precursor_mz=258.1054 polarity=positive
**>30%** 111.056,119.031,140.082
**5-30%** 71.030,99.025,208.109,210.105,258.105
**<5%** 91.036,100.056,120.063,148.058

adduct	[M+H]+
formula	C11H13F2N3O2
smiles	Cc1noc(C2CN(C(=O)C3C(C)C3(F)F)C2)n1
instrument	Bruker timsTOF Pro 2
collision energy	20 eV
ccs	157.4
